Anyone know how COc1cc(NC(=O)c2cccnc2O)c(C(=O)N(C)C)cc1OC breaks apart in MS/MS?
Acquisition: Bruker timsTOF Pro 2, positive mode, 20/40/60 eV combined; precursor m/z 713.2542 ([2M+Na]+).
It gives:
high [above 30% of base peak]: 368.122 [C17H19N3NaO5+]
mid [5-30%]: 247.106 [C11H16N2NaO3+] 323.064 [C15H12N2NaO5+]
low [below 5%]: 144.006 [C6H3NNaO2+]
CCS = 252.0
